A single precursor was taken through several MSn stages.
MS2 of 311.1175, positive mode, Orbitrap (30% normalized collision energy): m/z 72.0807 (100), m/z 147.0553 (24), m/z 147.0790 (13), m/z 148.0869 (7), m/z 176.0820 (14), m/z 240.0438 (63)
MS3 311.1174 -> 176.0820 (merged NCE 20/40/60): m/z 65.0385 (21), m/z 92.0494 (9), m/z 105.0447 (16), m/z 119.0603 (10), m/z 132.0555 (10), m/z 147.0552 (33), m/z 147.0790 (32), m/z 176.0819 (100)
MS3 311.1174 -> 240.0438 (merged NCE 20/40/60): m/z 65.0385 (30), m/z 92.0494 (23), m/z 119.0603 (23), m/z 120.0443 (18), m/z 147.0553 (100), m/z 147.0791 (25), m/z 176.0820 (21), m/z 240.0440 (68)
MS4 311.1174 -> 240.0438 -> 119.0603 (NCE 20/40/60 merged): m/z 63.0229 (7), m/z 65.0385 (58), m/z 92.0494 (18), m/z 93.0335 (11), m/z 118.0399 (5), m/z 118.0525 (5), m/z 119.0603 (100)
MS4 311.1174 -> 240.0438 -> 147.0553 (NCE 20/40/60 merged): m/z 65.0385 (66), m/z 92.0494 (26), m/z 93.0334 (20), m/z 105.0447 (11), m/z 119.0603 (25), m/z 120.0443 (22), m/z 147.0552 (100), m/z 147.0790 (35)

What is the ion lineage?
C13H19N4O3S+ -(C4H9NO2S)-> C9H10N3O+
C13H19N4O3S+ -(C4H9N)-> C9H10N3O3S+ -(C2H3NO3S)-> C7H7N2+
C13H19N4O3S+ -(C4H9N)-> C9H10N3O3S+ -(CH3NO2S)-> C8H7N2O+
Ion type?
[M+H]+
Which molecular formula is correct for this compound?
C13H18N4O3S
Candidate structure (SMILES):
O=S(=O)(NCCn1cc(-c2ccoc2)cn1)N1CCCC1
